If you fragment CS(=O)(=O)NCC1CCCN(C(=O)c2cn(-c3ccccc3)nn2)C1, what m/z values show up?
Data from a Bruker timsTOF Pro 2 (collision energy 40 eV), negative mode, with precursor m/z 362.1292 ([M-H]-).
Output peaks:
    picco 78.9731: 3
    picco 78.9852: 2
    picco 93.9954: 7
    picco 176.0614: 2
    picco 191.0861: 100
    picco 256.1445: 24
